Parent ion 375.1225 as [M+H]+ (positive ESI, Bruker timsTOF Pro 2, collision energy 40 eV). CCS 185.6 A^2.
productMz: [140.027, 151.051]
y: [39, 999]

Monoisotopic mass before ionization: 374.1146
Composition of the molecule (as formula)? C18H19ClN4O3
The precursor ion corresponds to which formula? C18H20ClN4O3+
Fragment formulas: 151.051 C7H7N2O2+; 140.027 C7H7ClN+
Canonical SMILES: CN(C(=O)c1cc2n(n1)CCCO2)C1CCN(c2ccccc2Cl)C1=O
